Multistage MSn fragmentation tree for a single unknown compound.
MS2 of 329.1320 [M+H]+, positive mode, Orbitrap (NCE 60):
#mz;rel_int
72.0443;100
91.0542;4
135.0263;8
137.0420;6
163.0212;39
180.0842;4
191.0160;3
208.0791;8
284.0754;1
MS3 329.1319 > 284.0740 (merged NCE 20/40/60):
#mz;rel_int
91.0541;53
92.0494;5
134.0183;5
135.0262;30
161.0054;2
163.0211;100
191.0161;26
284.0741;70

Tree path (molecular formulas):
C18H21N2O2S+ -(C2H7N)-> C16H14NO2S+
formula: C18H20N2O2S
smiles: c12cc(C(=O)N(C)C)sc1CCC(C(=O)Nc1ccccc1)C2
name: N2,N2-DIMETHYL-N5-PHENYL-4,5,6,7-TETRAHYDRO-1-BENZOTHIOPHENE-2,5-DICARBOXAMIDE
